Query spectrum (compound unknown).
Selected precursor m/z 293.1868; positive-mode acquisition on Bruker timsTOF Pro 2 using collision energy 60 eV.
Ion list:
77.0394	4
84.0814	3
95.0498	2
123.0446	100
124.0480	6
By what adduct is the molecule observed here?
[M+H]+
Which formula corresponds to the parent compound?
C16H24N2O3
Identify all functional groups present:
amide, piperidine, furan
Which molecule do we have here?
N-[1-(3,4-dimethylfuran-2-carbonyl)piperidin-3-yl]-2-methylpropanamide
Structure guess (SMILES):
Cc1coc(C(=O)N2CCCC(NC(=O)C(C)C)C2)c1C
